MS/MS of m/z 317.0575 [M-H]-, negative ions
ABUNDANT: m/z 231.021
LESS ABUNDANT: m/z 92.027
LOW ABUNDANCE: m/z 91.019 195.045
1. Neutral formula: C17H15ClO4
2. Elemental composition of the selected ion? C17H14ClO4-
3. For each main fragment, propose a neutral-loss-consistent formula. 231.021 C13H8ClO2-; 92.027 C6H4O-; 91.019 C6H3O-
4. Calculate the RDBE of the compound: 10
5. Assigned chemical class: Benzenoids > Benzene and substituted derivatives > Benzophenones
6. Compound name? Fenofibric acid
7. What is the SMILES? CC(C)(Oc1ccc(C(=O)c2ccc(Cl)cc2)cc1)C(=O)O
8. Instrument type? Orbitrap ID-X, MSn scans merged into one pseudo-MS2
9. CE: stepped or merged NCE 15/20/40/60
